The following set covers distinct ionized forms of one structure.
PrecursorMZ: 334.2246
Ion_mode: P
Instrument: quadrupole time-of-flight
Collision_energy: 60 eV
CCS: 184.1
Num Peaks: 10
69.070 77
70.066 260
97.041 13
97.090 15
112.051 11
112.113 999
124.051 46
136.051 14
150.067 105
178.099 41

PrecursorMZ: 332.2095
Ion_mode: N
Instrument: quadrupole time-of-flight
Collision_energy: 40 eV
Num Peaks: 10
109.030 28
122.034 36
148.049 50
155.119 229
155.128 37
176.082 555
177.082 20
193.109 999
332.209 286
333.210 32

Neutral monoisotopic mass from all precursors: 333.2173 from 334.2246 as [M+H]+, 333.2168 from 332.2095 as [M-H]-.
1. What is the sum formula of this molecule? C17H27N5O2
2. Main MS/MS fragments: from the [M+H]+ precursor, 150.067 C7H8N3O+; 124.051 C5H6N3O+; 112.113 C7H14N+; 70.066 C4H8N+; 69.070 C5H9+
3. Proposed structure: CC1CCN(CC(=O)NC2CCCN(c3ncc[nH]c3=O)C2)CC1
